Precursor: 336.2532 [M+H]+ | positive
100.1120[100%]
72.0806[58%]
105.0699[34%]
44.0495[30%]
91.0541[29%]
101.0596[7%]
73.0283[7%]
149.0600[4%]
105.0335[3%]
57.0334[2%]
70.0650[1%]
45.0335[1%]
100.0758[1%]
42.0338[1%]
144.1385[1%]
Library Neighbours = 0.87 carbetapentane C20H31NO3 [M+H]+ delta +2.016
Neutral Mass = 335.2460
Formula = C20H33NO3
Fragments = 100.1120 C6H14N+, 72.0806 C4H10N+, 44.0495 C2H6N+
Class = Benzene and substituted derivatives / Phenylpropanes
Smiles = CCN(CC)CCOCCOC(=O)C(CC)(CC)c1ccccc1
Name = Oxeladin
Instrument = Orbitrap ID-X
Collision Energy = 60% (normalized)
